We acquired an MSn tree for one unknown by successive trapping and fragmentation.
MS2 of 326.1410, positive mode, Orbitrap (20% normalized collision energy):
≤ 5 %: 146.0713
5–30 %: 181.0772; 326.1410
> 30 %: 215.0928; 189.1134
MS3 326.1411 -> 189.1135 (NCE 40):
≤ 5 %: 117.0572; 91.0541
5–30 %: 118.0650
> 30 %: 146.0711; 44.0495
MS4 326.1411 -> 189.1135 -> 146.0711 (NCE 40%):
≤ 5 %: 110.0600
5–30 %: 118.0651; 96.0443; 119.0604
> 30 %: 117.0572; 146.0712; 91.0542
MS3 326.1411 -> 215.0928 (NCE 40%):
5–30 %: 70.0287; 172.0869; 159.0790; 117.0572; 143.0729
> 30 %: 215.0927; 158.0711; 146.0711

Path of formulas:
C17H17FN5O+ -(C7H4FNO)-> C10H13N4+ -(C2H5N)-> C8H8N3+
C17H17FN5O+ -(C6H6FN)-> C11H11N4O+
- Which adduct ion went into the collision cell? [M+H]+
- Predicted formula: C17H16FN5O
- Give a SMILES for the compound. O=C(NCCn1ccc(-c2ccccn2)n1)Nc1ccc(F)cc1
